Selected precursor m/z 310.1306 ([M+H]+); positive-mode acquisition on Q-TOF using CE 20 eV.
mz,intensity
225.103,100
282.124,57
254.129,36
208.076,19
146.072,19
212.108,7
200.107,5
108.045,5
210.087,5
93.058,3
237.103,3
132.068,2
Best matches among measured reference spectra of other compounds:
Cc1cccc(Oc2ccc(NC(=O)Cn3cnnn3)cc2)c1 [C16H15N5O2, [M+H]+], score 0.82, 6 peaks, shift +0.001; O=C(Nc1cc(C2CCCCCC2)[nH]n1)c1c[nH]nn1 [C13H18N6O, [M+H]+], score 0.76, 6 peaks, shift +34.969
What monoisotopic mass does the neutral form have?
309.1226
What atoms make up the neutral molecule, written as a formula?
C16H15N5O2
MS2 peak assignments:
212.108 C14H14NO+; 208.076 C14H10NO+; 200.107 C13H14NO+
Propose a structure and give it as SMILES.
Cc1ccc(Oc2ccccc2NC(=O)Cn2cnnn2)cc1
